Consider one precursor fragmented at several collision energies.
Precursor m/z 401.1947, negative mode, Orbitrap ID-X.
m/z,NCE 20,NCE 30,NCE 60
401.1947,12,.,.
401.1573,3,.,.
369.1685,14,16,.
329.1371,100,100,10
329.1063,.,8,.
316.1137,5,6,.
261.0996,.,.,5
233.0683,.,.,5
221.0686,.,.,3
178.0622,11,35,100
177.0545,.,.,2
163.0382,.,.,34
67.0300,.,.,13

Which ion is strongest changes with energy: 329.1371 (C15H17N6O3-) at the low end, 178.0622 (C8H8N3O2-) at the high end.
ADDUCT	[M-H]-
FORMULA	C19H26N6O4
SMILES	COCCCn1c(C(=O)NCCCn2ccnc2)cc2c(=O)n(C)c(=O)n(C)c21
